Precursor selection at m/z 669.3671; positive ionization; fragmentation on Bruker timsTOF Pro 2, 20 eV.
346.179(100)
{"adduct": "[2M+Na]+", "formula": "C21H25NO2", "precursor_ion": "C42H50N2NaO4+"}
